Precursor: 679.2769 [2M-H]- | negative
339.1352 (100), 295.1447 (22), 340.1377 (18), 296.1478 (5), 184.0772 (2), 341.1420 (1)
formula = C19H20N2O4
fragments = 339.1352 C19H19N2O4-; 295.1447 C18H19N2O2-
smiles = c1(-c2ccc(OC)cc2)cncc(C(=O)N2CCC(C)(C(=O)O)C2)c1
instrument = Bruker timsTOF Pro 2
collision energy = 40 eV
ccs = 261.1
